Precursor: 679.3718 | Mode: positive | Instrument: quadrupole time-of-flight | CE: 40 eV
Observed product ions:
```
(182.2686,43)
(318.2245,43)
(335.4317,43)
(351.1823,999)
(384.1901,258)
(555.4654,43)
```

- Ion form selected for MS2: [2M+Na]+
- Neutral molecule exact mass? 328.1899
- Composition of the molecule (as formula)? C18H24N4O2
